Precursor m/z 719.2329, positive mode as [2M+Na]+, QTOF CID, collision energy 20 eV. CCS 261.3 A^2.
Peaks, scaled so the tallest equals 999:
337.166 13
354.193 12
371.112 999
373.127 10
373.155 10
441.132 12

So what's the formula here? C19H16N4O3
Molecular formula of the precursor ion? C38H32N8NaO6+
